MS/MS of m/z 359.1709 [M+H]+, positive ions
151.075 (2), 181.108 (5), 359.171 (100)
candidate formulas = C18H30O3S2 (0.0 ppm), C18H22N4O4 (-1.3 ppm), C11H22N10O2S (-3.3 ppm); 33 CHNOPSFCl formulas within 5 ppm
formula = C18H22N4O4
fragments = 181.108 C8H13N4O+
smiles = COc1ccc(CC(=O)Nc2cc(N3CCOCC3)ncn2)cc1OC
instrument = Orbitrap ID-X
collision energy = NCE 20%
